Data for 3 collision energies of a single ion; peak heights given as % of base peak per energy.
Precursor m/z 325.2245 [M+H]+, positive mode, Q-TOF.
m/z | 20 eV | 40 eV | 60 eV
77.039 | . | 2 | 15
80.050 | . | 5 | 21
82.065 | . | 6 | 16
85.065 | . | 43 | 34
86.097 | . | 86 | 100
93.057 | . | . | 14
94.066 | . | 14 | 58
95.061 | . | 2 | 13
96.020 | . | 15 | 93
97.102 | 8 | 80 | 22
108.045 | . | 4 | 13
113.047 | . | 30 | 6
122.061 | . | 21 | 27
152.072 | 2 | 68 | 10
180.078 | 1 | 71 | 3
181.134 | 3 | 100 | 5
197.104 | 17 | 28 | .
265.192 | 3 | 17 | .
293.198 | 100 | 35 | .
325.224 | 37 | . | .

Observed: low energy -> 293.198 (C15H25N4O2+) base peak; high energy -> 86.097 (C5H12N+) base peak.
Fragments: 293.198 C15H25N4O2+, 197.104 C8H13N4O2+, 180.078 C8H10N3O2+, 113.047 C3H5N4O+, 97.102 C7H13+, 96.020 C3H2N3O+, 94.066 C6H8N+, 86.097 C5H12N+
Formula: C16H28N4O3
Smiles: COCCC(NC(=O)c1cn(C2CCOCC2)nn1)C(C)(C)C
Name: N-(1-methoxy-4,4-dimethylpentan-3-yl)-1-(oxan-4-yl)-1H-1,2,3-triazole-4-carboxamide
